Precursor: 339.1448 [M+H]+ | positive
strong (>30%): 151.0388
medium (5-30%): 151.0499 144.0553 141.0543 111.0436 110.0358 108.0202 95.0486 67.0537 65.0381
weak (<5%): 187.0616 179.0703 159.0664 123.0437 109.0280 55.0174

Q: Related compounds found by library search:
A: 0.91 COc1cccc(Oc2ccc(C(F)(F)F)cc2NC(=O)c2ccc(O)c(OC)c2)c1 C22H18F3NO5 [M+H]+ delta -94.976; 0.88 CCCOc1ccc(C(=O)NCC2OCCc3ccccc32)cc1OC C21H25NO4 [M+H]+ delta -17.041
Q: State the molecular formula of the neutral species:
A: C18H18N4O3
Q: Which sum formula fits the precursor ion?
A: C18H19N4O3+
Q: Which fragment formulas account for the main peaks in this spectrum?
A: 151.0388 C8H7O3+; 144.0553 C8H6N3+; 95.0486 C6H7O+
Q: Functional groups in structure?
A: amide, methoxy, benzene ring
Q: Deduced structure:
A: c1(-c2ncn[nH]2)cccc(NC(=O)c2ccc(OCC)c(OC)c2)c1
Q: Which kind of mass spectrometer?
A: Orbitrap ID-X
Q: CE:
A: 60% (normalized)
